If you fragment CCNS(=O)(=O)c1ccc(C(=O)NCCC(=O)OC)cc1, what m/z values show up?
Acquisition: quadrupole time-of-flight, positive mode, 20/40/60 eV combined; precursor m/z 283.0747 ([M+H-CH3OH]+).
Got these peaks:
```text
    75.024:4
    77.039:5
    92.051:4
    105.035:6
    121.030:11
    148.077:33
    212.038:100
    214.036:5
```
Ion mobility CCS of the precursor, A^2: 168.5
